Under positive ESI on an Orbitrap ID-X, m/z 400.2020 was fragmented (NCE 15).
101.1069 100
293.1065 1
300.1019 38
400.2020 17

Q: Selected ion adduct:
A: [M+H]+
Q: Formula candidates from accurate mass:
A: C25H25N3O2 (+0.1 ppm), C17H35ClNO5P (+1.5 ppm), C13H28F2N7O3P (-3.0 ppm), C10H23F6N9O (+4.4 ppm); 41 CHNOPSFCl formulas within 5 ppm
Q: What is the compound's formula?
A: C25H25N3O2
Q: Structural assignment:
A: CN1CCN(C(=O)c2ccccc2NC(=O)c2ccc(-c3ccccc3)cc2)CC1
